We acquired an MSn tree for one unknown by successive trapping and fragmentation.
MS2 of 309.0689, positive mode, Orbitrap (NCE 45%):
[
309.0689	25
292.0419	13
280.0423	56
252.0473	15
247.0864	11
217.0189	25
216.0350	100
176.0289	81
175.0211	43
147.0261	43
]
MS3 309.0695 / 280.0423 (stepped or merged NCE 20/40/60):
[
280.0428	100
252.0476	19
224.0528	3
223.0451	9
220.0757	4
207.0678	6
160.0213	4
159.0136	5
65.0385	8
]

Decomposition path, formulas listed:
C17H13N2O2S+, minus CH3N gives C16H10NO2S+
- Which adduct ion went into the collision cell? [M+H-H2O]+
- Composition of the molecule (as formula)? C17H14N2O3S
- Compound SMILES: OC(CNc1nc2ccccc2o1)c1ccc(-c2ccco2)s1
